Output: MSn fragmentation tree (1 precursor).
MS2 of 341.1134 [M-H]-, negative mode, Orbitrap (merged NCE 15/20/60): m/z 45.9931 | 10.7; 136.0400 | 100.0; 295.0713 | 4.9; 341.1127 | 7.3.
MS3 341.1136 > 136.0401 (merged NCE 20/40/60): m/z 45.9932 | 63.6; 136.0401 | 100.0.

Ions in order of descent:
C18H17N2O5- -(C11H11NO3)-> C7H6NO2-
- Molecular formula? C18H18N2O5
- What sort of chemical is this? Carboxylic acids and derivatives / Amino acids, peptides, and analogues
- Candidate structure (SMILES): CCOC(=O)C(Cc1ccc([N+](=O)[O-])cc1)NC(=O)c1ccccc1
